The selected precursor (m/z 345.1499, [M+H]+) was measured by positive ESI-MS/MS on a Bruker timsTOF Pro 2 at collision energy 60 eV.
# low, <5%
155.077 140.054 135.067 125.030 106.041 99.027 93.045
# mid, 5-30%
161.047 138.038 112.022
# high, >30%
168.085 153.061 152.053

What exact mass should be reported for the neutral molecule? 344.1419. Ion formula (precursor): C16H21N6OS+. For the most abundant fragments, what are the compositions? 168.085 C9H14NS+; 161.047 C7H5N4O+; 153.061 C8H11NS+; 152.053 C8H10NS+; 138.038 C7H8NS+. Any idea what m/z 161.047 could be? C7H5N4O+. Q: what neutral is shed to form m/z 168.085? C7H7N5O. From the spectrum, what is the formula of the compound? C16H20N6OS. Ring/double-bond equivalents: 10. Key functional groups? amide, thiazole, pyrimidine. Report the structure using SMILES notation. Cc1ccnc2nc(C(=O)NCCc3nc(C(C)(C)C)cs3)nn12. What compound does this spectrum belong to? N-[2-(4-tert-butyl-1,3-thiazol-2-yl)ethyl]-7-methyl-[1,2,4]triazolo[1,5-a]pyrimidine-2-carboxamide.
